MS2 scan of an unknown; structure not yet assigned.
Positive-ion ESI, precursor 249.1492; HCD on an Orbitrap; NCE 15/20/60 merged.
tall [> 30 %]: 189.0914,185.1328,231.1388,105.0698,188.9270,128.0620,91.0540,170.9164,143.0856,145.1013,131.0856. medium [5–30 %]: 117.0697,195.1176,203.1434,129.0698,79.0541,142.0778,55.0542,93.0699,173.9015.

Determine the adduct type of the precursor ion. [M+H]+. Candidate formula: C15H20O3. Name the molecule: Arteannuin B. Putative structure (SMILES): C=C1C(=O)OC23C1CCC(C)C2CCC1(C)OC13.
